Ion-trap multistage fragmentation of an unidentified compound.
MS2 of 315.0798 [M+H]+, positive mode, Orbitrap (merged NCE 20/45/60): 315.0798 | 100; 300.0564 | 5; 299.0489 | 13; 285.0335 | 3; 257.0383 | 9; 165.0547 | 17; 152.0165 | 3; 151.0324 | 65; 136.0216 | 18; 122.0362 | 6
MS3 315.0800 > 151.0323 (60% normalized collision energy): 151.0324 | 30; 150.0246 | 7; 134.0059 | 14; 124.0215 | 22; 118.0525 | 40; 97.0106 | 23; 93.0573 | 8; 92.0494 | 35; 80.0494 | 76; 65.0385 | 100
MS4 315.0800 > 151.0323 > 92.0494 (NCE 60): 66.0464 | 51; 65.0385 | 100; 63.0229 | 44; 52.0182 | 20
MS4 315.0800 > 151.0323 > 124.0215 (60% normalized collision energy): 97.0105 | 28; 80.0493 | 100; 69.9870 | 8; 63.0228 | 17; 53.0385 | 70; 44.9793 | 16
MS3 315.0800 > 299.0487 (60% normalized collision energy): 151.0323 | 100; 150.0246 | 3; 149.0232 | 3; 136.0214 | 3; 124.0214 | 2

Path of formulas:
C16H15N2O3S+ -(C9H8O3)-> C7H7N2S+ -(CHNS)-> C6H6N+
C16H15N2O3S+ -(C9H8O3)-> C7H7N2S+ -(CHN)-> C6H6NS+
C16H15N2O3S+ -(CH4)-> C15H11N2O3S+
1. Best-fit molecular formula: C16H14N2O3S
2. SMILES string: COc1cccc(C(=O)Nc2ccc3ncsc3c2)c1OC
